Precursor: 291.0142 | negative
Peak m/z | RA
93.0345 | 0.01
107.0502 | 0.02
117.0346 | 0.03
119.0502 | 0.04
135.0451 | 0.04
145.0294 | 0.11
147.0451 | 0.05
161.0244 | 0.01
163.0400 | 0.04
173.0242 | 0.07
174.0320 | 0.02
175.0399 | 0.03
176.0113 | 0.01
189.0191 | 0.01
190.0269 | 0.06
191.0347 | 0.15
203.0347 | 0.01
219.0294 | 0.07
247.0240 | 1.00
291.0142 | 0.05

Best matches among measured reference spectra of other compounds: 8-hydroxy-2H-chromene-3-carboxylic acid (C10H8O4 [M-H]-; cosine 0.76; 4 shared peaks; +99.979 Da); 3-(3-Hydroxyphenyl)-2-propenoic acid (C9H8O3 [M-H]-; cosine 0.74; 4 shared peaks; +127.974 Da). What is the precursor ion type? [M-H]-. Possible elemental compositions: C13H8O8 (-1.5 ppm), C9H19Cl2O2PS (-1.9 ppm), C6H11ClF2N4O3S (+2.2 ppm), C12H3F3N4O2 (+2.3 ppm), C10H8N6OS2 (+4.7 ppm); 32 CHNOPSFCl formulas within 5 ppm. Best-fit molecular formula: C13H8O8. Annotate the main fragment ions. 247.0240 C12H7O6-, 219.0294 C11H7O5-, 191.0347 C10H7O4-, 190.0269 C10H6O4-, 173.0242 C10H5O3-. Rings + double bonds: 10. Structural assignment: O=C1CC(C(=O)O)c2c1oc(=O)c1cc(O)c(O)c(O)c21. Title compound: (1S)-7,8,9-trihydroxy-3,5-dioxo-1,2-dihydrocyclopenta[c]isochromene-1-carboxylic acid. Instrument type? Orbitrap ID-X, MSn scans merged into one pseudo-MS2. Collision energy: merged NCE 20/30/40/60.
